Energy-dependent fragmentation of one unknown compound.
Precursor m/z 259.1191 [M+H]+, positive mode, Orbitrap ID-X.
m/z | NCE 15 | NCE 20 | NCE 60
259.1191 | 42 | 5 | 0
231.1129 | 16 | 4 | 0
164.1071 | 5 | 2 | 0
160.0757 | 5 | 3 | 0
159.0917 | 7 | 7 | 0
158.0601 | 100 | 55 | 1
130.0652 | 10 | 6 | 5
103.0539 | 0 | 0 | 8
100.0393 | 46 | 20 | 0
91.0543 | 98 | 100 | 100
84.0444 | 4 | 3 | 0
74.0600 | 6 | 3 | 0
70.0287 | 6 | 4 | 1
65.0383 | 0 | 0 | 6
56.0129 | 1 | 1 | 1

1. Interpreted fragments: 100.0393 C4H6NO2+, 91.0543 C7H7+
2. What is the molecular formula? C13H14N4O2
3. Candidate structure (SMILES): O=C(c1cn(Cc2ccccc2)nn1)N1CC(O)C1
